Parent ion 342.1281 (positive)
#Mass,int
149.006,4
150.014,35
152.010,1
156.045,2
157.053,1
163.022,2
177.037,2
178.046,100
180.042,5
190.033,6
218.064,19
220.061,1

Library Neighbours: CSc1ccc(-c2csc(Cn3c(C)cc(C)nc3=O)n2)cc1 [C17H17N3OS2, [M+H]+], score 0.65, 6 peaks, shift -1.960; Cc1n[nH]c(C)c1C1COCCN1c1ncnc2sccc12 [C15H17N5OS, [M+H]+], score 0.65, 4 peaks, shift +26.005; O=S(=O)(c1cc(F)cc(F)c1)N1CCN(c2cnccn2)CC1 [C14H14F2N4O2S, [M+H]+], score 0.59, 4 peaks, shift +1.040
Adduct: [M+H]+
Candidate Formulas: C9H20ClN7O5 (-1.8 ppm), C18H19N3O2S (+3.0 ppm), C11H16FN9OS (+7.5 ppm), C17H18F3NO3 (-9.0 ppm); 65 CHNOPSFCl formulas within 10 ppm
Formula: C18H19N3O2S
Smiles: CCOc1ccc(-c2csc(Cn3c(C)cc(C)nc3=O)n2)cc1
Instrument: Bruker timsTOF Pro 2
Collision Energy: 40 eV
Ccs: 187.1
